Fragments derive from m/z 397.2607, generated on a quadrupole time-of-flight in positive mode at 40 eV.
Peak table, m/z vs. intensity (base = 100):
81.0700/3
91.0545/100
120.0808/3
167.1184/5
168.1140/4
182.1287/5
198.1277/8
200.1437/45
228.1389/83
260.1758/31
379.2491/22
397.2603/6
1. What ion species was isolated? [M+H]+
2. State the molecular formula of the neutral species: C23H32N4O2
3. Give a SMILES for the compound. C1C2CCCC2(C(=O)Nc2c(C)nn(CCOC)c2C)CN1Cc1ccccc1
